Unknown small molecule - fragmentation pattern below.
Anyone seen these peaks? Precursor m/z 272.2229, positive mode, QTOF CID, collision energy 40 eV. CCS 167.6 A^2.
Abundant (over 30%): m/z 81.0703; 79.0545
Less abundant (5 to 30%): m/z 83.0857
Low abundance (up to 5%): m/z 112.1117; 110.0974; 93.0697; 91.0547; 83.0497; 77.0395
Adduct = [M+H]+
Precursor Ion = C15H30NO3+
Fragments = 83.0857 C6H11+, 81.0703 C6H9+, 79.0545 C6H7+
Formula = C15H29NO3
Groups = alcohol; secondary amine
Smiles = CC(C)COC1CC(NCC2(O)CCOC2)C1(C)C
Name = 3-({[2,2-dimethyl-3-(2-methylpropoxy)cyclobutyl]amino}methyl)oxolan-3-ol
